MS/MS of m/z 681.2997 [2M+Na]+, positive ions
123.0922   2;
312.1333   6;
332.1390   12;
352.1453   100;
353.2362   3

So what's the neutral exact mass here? 329.1551. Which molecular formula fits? C15H21F2N3O3. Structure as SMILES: CC(C)Cn1cc(C(F)F)c(C(=O)N2CCCC(C(=O)O)C2)n1. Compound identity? 1-[4-(difluoromethyl)-1-(2-methylpropyl)-1H-pyrazole-3-carbonyl]piperidine-3-carboxylic acid. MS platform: Bruker timsTOF Pro 2. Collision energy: 60 eV. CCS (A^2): 256.2.
